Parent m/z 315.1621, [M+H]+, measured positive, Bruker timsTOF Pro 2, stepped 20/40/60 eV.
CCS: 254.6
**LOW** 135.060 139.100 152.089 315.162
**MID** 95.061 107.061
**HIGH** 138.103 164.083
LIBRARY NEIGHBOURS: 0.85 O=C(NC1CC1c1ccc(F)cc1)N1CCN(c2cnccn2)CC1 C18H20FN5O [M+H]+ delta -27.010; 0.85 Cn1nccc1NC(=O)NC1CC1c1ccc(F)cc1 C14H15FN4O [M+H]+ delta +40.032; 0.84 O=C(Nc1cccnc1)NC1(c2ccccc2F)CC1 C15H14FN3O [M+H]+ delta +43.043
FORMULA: C17H19FN4O
FRAGMENTS: 164.083 C8H10N3O+
SMILES: CN(CCc1cnccn1)C(=O)NC1CC1c1ccc(F)cc1
NAME: 3-[(1R,2S)-2-(4-fluorophenyl)cyclopropyl]-1-methyl-1-[2-(pyrazin-2-yl)ethyl]urea
